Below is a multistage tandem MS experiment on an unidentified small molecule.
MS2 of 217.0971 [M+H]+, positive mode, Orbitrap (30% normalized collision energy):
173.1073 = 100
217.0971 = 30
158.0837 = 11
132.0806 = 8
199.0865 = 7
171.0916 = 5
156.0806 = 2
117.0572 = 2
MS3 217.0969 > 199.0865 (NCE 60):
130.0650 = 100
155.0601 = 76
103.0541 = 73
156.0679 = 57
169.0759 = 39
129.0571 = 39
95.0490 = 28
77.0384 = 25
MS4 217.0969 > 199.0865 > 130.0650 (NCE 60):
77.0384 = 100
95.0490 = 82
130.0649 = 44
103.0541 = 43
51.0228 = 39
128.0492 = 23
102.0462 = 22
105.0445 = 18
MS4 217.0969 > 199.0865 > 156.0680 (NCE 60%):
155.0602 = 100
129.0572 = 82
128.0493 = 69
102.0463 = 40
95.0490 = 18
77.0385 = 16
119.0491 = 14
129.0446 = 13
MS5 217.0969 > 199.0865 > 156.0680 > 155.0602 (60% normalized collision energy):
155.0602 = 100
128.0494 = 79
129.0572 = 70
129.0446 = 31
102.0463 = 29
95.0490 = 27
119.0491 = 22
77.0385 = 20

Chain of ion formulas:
C12H13N2O2+ -(H2O)-> C12H11N2O+ -(C2H3O)-> C10H8N2+ -(H)-> C10H7N2+
Question: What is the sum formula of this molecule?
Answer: C12H12N2O2
Question: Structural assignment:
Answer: c1(C)cc(C(=O)O)c(C)n1-c1cccnc1
